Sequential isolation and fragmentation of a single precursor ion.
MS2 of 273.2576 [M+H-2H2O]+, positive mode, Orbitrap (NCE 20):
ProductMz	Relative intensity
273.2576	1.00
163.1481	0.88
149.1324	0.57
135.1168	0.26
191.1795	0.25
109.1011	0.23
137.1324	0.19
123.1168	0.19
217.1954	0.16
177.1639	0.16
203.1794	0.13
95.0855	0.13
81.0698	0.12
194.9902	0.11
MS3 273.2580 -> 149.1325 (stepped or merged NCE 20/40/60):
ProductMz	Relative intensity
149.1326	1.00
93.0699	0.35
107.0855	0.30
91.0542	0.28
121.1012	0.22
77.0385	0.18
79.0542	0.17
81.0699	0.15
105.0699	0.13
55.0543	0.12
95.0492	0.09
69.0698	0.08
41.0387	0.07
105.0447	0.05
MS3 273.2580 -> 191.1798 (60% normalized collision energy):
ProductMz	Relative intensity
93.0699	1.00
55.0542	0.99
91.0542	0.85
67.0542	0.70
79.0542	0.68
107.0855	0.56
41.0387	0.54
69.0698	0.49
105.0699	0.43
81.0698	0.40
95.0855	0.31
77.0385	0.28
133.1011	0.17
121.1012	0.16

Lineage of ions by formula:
C20H33+ -(C9H16)-> C11H17+
C20H33+ -(C6H10)-> C14H23+
Determine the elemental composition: C20H36O2. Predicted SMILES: C=CC(C)(O)CCC1C(C)(O)CCC2C(C)(C)CCCC21C. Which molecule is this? Sclareol.
